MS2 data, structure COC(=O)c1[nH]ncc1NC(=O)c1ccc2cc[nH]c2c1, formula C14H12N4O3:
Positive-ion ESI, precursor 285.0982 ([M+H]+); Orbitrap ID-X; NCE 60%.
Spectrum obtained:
s [above 30% of base peak] | 116.0493 [C8H6N+], 134.0599, 144.0444 [C9H6NO+], 144.0556
m [5-30%] | 89.0384, 92.0493
